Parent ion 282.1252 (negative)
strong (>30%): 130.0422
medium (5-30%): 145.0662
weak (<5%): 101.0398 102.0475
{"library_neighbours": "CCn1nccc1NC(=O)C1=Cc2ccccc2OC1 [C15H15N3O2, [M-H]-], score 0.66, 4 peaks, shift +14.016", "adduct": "[M-H]-", "formula": "C16H17N3O2", "name": "5-ethyl-N-[(1-methyl-1H-pyrazol-5-yl)methyl]-1-benzofuran-3-carboxamide", "smiles": "CCc1ccc2occ(C(=O)NCc3ccnn3C)c2c1", "instrument": "Bruker timsTOF Pro 2", "collision_energy": "60 eV", "ccs": "170.2"}
